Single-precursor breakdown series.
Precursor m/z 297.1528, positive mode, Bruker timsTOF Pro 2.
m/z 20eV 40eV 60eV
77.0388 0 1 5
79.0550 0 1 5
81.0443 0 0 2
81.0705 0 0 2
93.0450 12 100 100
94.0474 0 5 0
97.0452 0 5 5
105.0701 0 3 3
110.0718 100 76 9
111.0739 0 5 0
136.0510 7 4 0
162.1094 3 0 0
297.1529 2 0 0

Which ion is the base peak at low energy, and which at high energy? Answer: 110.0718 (C5H8N3+) and 93.0450 (C5H5N2+), respectively.
Which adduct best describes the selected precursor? [M+H]+
Elemental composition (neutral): C14H18F2N4O
SMILES: O=C(NCc1cnccn1)NC1CCC2(CC1)CC2(F)F
